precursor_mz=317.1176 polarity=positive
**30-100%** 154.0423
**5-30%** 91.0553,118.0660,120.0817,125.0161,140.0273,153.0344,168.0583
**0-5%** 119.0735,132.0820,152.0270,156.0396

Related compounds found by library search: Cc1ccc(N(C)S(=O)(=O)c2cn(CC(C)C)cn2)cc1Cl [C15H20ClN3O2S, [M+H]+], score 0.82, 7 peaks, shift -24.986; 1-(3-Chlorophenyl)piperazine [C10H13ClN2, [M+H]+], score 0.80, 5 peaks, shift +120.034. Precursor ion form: [M+H]+. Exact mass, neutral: 316.1091. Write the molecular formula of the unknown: C16H17ClN4O. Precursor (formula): C16H18ClN4O+. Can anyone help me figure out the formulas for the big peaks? 154.0423 C8H9ClN+, 125.0161 C7H6Cl+, 120.0817 C8H10N+. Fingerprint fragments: 125.0161 = chlorobenzyl. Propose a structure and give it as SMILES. Cc1ccc(N(C)Cc2cc(-c3cnn(C)c3)no2)cc1Cl. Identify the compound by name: 3-chloro-N,4-dimethyl-N-{[3-(1-methyl-1H-pyrazol-4-yl)-1,2-oxazol-5-yl]methyl}aniline. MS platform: Bruker timsTOF Pro 2. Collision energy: 60 eV.
